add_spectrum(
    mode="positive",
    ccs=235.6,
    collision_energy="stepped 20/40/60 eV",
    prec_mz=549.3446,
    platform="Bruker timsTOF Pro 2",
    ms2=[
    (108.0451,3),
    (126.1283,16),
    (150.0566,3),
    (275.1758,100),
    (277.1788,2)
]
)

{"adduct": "[2M+H]+", "neutral_mass": "274.1681", "precursor_ion": "C32H45N4O4+", "fragments": "275.1758 C16H23N2O2+, 150.0566 C8H8NO2+, 126.1283 C8H16N+, 108.0451 C6H6NO+", "formula": "C16H22N2O2", "rdbe": "7", "smiles": "O=C(CCc1ccc(=O)[nH]c1)N1CCCC(C2CC2)C1"}
